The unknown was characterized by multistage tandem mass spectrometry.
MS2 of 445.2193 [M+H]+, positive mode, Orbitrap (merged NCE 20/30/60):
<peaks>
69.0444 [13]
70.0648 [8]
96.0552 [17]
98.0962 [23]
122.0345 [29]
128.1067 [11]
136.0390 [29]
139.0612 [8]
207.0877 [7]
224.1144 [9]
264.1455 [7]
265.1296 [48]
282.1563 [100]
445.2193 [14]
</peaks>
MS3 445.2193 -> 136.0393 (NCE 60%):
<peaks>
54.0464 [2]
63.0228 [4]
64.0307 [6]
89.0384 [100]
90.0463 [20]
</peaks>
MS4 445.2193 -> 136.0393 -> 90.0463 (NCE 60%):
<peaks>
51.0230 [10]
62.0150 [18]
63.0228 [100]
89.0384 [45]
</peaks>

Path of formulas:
C21H29N6O5+ -(C14H23N5O3)-> C7H6NO2+ -(NO2)-> C7H6+
{"formula": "C21H28N6O5", "smiles": "CCC(NC(=O)Nc1cnn(CC(=O)N2CC(C)OC(C)C2)c1)c1cccc([N+](=O)[O-])c1"}
